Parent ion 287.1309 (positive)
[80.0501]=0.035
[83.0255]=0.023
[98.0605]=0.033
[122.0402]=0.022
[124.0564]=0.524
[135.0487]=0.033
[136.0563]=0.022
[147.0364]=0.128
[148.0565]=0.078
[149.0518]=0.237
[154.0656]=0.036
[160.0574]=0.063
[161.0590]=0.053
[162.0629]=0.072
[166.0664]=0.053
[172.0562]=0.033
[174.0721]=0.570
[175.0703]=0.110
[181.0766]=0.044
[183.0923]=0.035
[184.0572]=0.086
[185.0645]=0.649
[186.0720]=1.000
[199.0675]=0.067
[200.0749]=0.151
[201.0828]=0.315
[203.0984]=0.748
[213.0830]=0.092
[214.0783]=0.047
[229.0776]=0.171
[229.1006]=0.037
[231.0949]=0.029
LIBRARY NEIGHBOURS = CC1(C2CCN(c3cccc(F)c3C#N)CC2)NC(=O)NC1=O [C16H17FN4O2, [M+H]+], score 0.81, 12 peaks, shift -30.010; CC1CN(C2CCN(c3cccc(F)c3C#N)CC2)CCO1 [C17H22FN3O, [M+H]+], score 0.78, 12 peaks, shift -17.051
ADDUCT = [M+H]+
FORMULA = C15H15FN4O
PRECURSOR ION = C15H16FN4O+
GROUPS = aniline nitrogen, nitrile, benzene ring, piperidine, aryl fluoride
SMILES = Cc1noc(C2CCN(c3cccc(F)c3C#N)CC2)n1
INSTRUMENT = Bruker timsTOF Pro 2
COLLISION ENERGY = 40 eV
CCS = 160.3
